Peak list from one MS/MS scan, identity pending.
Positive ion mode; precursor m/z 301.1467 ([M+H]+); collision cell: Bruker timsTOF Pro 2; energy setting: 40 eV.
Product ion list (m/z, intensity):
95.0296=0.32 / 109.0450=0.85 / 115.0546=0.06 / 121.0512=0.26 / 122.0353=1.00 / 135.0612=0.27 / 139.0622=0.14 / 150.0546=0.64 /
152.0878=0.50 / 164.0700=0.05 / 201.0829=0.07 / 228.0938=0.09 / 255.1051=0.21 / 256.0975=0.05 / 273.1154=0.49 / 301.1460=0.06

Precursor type [M+H]+; M(neutral) = 301.1467 - 1.0073 = 300.1394 Da.
We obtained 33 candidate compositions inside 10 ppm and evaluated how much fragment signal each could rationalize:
C13H18F2N4O2 -1.2 ppm, 96%
C16H17FN4O +2.6 ppm, 99%
C13H21FN4OS -8.6 ppm, 82%
Of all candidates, C16H17FN4O explains the product ions best (+2.6 ppm, RDBE 10).
Subformula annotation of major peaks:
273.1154 C14H14FN4O+, loss of ethylene (C2H4)
152.0878 C9H11FN+, loss of C7H7N3O
150.0546 C6H6N4O+, loss of C10H12F
135.0612 C9H8F+, loss of C7H10N4O
122.0353 C5H4N3O+, loss of C11H14FN
109.0450 C7H6F+, loss of C9H12N4O; fluorobenzyl
95.0296 C6H4F+, loss of C10H14N4O
Structural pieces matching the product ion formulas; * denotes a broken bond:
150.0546 *CNC(=O)c1cncnc1N
122.0353 *C(=O)c1cncnc1N
95.0296 *c1ccc(F)cc1
Candidate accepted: Nc1ncncc1C(=O)NCC1(c2ccc(F)cc2)CCC1, C16H17FN4O.
